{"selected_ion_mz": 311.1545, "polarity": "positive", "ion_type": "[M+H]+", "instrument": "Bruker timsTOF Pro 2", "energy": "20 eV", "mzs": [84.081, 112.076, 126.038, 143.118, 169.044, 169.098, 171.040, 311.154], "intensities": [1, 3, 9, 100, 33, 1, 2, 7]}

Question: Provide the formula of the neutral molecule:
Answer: C14H22N4O2S
Question: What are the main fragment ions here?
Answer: 169.044 C7H9N2OS+, 143.118 C7H15N2O+, 126.038 C6H8NS+
Question: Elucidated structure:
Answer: CCc1cnc(CNC(=O)N2CCCC(C(=O)NC)C2)s1
Question: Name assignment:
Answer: N1-[(5-ethyl-1,3-thiazol-2-yl)methyl]-N3-methylpiperidine-1,3-dicarboxamide
